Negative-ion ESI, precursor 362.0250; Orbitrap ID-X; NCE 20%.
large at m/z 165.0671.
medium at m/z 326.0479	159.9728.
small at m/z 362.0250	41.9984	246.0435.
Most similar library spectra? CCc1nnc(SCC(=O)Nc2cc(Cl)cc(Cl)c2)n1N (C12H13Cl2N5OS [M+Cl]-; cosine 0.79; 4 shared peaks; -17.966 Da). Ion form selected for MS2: [M+Cl]-. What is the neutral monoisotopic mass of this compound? 327.0541. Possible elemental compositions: C9H17N3O6S2 (-0.9 ppm), C8H12F2N5O5P (+3.6 ppm), C9H15ClFN5O3S (-3.7 ppm), C7H14ClF4N5OS (+3.8 ppm), C14H15Cl2N3O2 (+4.5 ppm); 42 CHNOPSFCl formulas within 5 ppm. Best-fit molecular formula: C14H15Cl2N3O2. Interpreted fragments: 326.0479 C14H14Cl2N3O2-, 165.0671 C8H9N2O2-, 159.9728 C6H4Cl2N-. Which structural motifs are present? alcohol, urea, benzene ring, aryl chloride. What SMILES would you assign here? Cn1cccc1C(O)CNC(=O)Nc1ccc(Cl)c(Cl)c1.
